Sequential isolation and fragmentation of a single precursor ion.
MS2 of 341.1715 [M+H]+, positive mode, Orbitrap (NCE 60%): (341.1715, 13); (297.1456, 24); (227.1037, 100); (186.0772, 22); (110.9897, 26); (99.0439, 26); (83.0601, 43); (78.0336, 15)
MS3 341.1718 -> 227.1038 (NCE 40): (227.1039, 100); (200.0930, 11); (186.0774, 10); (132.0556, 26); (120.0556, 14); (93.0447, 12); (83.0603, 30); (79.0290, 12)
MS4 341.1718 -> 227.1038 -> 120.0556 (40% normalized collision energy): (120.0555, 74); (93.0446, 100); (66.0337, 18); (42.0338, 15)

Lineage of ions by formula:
C17H21N6O2+ -(C6H10O2)-> C11H11N6+ -(C5H5N3)-> C6H6N3+
formula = C17H20N6O2
smiles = Cc1nccn1-c1cc(N2CCC3(CC2)OCCO3)nc2ccnn12
name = 8-[7-(2-methyl-1H-imidazol-1-yl)pyrazolo[1,5-a]pyrimidin-5-yl]-1,4-dioxa-8-azaspiro[4.5]decane
